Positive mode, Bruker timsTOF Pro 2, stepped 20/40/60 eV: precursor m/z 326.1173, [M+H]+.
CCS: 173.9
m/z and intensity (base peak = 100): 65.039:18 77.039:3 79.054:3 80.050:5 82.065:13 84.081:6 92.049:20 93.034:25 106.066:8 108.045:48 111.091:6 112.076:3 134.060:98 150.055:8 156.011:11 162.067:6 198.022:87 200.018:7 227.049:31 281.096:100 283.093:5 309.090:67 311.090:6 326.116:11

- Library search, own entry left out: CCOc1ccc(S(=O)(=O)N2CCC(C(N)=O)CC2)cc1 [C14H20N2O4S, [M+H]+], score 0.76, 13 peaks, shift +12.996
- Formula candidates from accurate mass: C8H18F3N3O7 (+1.0 ppm), C14H19N3O4S (+1.2 ppm), C15H20FN3S2 (+5.4 ppm), C14H16FN3O5 (+8.1 ppm); 56 CHNOPSFCl formulas within 10 ppm
- MolecularFormula: C14H19N3O4S
- Annotated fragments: 309.090 C14H17N2O4S+, 281.096 C13H17N2O3S+, 227.049 C9H11N2O3S+, 198.022 C8H8NO3S+, 134.060 C8H8NO+, 108.045 C6H6NO+, 93.034 C6H5O+, 92.049 C6H6N+
- Compound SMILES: CC(=O)Nc1ccc(S(=O)(=O)N2CCC(C(N)=O)CC2)cc1
